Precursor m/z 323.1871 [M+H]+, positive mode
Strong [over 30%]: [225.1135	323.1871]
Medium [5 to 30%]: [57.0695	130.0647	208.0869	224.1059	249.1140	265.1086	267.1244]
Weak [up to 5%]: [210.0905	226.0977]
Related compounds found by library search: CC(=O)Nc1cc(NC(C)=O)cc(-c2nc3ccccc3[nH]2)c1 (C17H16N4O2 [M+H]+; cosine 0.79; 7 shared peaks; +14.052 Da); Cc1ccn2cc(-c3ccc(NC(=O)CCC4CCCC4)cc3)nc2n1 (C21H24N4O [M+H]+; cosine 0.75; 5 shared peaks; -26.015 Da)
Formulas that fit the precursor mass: C16H31FOS2 (-0.7 ppm), C19H22N4O (+1.4 ppm), C11H26N6O3S (+3.5 ppm), C17H27N2O2P (-3.7 ppm), C18H27ClN2O (-4.2 ppm); 13 CHNOPSFCl formulas within 5 ppm
Anyone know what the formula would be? C19H22N4O
Propose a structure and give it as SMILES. O=C(CC(C)(C)C)Nc1cccc(-c2nc3ncccn3c2C)c1
MS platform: Orbitrap ID-X
Which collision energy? NCE 60%
